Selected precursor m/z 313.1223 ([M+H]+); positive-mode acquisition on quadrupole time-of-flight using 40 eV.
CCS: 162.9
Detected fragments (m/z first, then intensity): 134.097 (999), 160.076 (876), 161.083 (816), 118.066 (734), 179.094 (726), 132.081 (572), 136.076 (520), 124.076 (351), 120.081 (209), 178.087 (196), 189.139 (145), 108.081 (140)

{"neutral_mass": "312.1144", "candidate_formulas": "C14H20N2O4S (+2.1 ppm), C15H16N6S (-2.2 ppm), C7H15ClF2N10 (+4.0 ppm), C14H23ClF2OS (+7.7 ppm), C20H15F3 (+7.8 ppm); 50 CHNOPSFCl formulas within 10 ppm", "formula": "C14H20N2O4S", "smiles": "OC(=O)CCc1cccc(N(C)S(=O)(=O)N2CCCC2)c1", "name": "3-{3-[methyl(pyrrolidine-1-sulfonyl)amino]phenyl}propanoic acid"}
